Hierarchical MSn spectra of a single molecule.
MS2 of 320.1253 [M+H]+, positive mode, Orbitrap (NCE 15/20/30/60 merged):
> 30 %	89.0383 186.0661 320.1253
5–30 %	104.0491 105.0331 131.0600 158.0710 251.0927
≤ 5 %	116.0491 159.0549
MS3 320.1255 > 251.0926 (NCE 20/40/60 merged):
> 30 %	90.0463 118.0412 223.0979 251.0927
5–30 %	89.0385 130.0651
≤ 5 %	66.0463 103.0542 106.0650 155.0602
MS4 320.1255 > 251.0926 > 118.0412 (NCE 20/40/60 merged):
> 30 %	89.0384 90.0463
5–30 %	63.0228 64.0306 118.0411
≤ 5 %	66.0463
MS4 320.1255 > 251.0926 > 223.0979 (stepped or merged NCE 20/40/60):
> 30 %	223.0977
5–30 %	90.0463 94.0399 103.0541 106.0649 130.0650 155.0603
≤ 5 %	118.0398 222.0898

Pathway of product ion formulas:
C16H14N7O+ -(C2H3N3)-> C14H11N4O+ -(C6H5N4)-> C8H6O+
C16H14N7O+ -(C2H3N3)-> C14H11N4O+ -(CO)-> C13H11N4+
1. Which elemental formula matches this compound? C16H13N7O
2. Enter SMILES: O=C(Nc1ccnc2ccnn12)c1ccc(Cn2cncn2)cc1
